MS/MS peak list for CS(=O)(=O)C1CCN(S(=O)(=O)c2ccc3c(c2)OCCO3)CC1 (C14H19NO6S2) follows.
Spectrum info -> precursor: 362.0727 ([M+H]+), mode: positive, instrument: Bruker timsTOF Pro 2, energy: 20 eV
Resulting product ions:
Mz=82.066, y=11, label=C5H8N+
Mz=84.081, y=3, label=C5H10N+
Mz=135.044, y=8, label=C8H7O2+
Mz=151.041, y=4
Mz=199.007, y=88, label=C8H7O4S+
Mz=228.035, y=4, label=C6H14NO4S2+
Mz=282.080, y=17, label=C13H16NO4S+
Mz=362.073, y=100, label=C14H20NO6S2+
Ion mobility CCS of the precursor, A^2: 174.5
